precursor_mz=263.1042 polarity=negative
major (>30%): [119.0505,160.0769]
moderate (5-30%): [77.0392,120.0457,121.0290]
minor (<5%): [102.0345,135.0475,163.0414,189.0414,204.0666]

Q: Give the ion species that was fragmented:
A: [M-H]-
Q: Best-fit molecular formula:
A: C13H16N2O4
Q: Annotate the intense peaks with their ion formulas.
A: 160.0769 C10H10NO-, 121.0290 C7H5O2-, 120.0457 C7H6NO-, 77.0392 C6H5-
Q: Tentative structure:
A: OC(=O)c1ccc(C(=O)NC(C)(C)CC(N)=O)cc1
Q: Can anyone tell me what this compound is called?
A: 4-[(1-carbamoyl-2-methylpropan-2-yl)carbamoyl]benzoic acid
Q: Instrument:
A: Bruker timsTOF Pro 2
Q: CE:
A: 40 eV
Q: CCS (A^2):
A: 171.7
